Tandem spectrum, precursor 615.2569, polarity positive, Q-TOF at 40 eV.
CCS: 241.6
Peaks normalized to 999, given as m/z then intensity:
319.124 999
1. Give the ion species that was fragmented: [2M+Na]+
2. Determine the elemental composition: C15H18F2N2O2
